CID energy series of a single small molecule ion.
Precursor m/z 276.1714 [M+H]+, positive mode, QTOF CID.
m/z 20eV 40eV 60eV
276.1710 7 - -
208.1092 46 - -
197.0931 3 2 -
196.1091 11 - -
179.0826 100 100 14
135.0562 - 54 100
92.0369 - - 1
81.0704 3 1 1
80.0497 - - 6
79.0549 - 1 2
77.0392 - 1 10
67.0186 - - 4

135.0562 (C7H7N2O+) becomes the base peak at high energy, while 179.0826 (C9H11N2O2+) holds that role at low energy.
FRAGMENTS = 208.1092 C10H14N3O2+; 196.1091 C9H14N3O2+; 179.0826 C9H11N2O2+; 135.0562 C7H7N2O+; 77.0392 C6H5+
FORMULA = C15H21N3O2
SMILES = CC1=CCN(C(=O)c2n[nH]c3c2CC(C)OC3C)CC1
